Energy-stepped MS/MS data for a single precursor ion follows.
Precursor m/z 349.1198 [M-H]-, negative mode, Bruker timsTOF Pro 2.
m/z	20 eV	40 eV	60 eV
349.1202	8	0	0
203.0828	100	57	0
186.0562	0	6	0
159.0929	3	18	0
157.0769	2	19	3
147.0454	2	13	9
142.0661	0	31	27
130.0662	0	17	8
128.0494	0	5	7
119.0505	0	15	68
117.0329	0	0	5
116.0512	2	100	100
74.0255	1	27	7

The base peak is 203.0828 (C11H11N2O2-) when the collision energy is low and 116.0512 (C8H6N-) when it is high.
Fragments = 203.0828 C11H11N2O2-; 159.0929 C10H11N2-; 157.0769 C10H9N2-; 147.0454 C9H7O2-; 142.0661 C10H8N-; 130.0662 C9H8N-; 119.0505 C8H7O-; 116.0512 C8H6N-
Formula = C20H18N2O4
Smiles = O=C(O)C(Cc1c[nH]c2ccccc12)NC(=O)C1COc2ccccc21
